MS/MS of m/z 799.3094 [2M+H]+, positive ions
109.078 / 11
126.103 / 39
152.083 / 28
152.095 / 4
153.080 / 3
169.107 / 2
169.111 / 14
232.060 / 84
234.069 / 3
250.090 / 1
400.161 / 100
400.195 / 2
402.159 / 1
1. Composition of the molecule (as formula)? C20H22FN5OS
2. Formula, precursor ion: C40H45F2N10O2S2+
3. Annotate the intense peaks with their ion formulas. 400.161 C20H23FN5OS+; 126.103 C6H12N3+
4. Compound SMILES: CC(NC(=O)NC1CCCc2nc(-c3ccc(F)cc3)sc21)c1nccn1C
5. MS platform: Bruker timsTOF Pro 2
6. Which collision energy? 40 eV
7. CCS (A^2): 271.9
